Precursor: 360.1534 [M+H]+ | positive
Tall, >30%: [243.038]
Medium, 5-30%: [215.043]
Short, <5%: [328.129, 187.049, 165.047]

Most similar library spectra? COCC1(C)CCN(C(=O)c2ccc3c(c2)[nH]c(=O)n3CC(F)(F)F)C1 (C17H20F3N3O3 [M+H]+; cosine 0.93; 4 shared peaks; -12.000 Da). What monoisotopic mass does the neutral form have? 359.1457. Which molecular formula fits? C16H20F3N3O3. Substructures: amide, methoxy, benzene ring, imidazole, trifluoromethyl. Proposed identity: N-ethyl-N-(2-methoxypropyl)-2-oxo-1-(2,2,2-trifluoroethyl)-2,3-dihydro-1H-1,3-benzodiazole-5-carboxamide. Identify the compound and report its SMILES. CCN(CC(C)OC)C(=O)c1ccc2c(c1)[nH]c(=O)n2CC(F)(F)F. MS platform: Bruker timsTOF Pro 2. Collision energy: 40 eV. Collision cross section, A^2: 182.5.
